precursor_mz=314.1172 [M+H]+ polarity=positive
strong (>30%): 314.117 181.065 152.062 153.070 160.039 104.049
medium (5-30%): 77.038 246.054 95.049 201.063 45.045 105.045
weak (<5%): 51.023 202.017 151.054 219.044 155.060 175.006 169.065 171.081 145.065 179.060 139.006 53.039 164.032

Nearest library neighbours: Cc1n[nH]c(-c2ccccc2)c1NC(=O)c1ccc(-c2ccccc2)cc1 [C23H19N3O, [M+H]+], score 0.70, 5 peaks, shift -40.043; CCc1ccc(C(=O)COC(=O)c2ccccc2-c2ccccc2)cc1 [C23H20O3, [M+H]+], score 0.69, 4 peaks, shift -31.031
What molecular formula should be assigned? C21H15NO2
Assign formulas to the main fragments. 160.039 C9H6NO2+, 153.070 C12H9+, 152.062 C12H8+
Marker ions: 77.038 = phenyl
Output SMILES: Cc1ccc2nc(-c3ccc(-c4ccccc4)cc3)oc(=O)c2c1
Which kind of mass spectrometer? Orbitrap ID-X, MSn scans merged into one pseudo-MS2
Energy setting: stepped or merged NCE 20/40/45/60
